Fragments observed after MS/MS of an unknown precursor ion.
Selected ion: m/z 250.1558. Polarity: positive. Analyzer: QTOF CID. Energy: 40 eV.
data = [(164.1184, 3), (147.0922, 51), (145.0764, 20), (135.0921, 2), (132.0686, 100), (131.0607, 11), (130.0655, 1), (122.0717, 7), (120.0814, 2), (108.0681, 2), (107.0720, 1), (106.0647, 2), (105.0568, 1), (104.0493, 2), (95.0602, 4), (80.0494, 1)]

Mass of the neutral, [M+H]+ basis: 250.1558 - 1.0073 = 249.1485 Da
Mass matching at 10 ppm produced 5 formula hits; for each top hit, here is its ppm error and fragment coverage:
C10H20FN3O3 -1.4 ppm, 0%
C13H19N3O2 +3.2 ppm, 96%
C8H20ClN7 +6.6 ppm, 0%
No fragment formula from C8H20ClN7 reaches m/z 130.0655, yet C13H19N3O2 explains it as C9H8N+.
C13H19N3O2 is favoured by the fragmentation data (+3.2 ppm; RDBE 6).
Top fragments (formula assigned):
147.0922 C9H11N2+, loss of C4H9NO2
145.0764 C9H9N2+, loss of C4H11NO2
132.0686 C8H8N2+, loss of C5H12NO2
131.0607 C8H7N2+, loss of C5H13NO2
122.0717 C6H8N3+, loss of C7H12O2
Substructure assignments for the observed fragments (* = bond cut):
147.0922 *C(c1nccc(C)n1)C1CC1
145.0764 *C(c1nccc(C)n1)C1CC1
132.0686 *c1ccnc(C(*)C2CC2)n1
131.0607 *c1ccnc(C(*)C2CC2)n1
The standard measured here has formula C13H19N3O2 and structure COCCC(=O)NC(c1nccc(C)n1)C1CC1.
